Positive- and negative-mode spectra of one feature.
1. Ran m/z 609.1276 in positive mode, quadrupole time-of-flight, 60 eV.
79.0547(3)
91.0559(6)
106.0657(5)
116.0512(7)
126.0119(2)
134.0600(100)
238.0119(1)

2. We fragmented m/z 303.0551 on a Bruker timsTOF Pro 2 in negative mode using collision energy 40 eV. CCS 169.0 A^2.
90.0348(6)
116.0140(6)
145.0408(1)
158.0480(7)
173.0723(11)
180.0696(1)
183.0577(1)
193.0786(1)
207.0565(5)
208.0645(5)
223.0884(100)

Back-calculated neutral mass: 304.0602 from 609.1276 as [2M+H]+; 304.0624 from 303.0551 as [M-H]-.
Empirical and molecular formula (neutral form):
C15H13ClN2O3
Major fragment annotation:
from the [2M+H]+ precursor, 134.0600 C8H8NO+, 116.0512 C8H6N+, 106.0657 C7H8N+, 91.0559 C7H7+
SMILES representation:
CNc1ccccc1C(=O)Nc1ccc(Cl)c(C(=O)O)c1
